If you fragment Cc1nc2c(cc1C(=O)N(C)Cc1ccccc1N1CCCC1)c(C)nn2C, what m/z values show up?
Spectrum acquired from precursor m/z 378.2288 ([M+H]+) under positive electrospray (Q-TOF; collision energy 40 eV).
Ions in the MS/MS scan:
m/z                Relative intensity
=====================================
188.0826           35
160.1127           100
158.0971           3
118.0658           5
91.0552            2
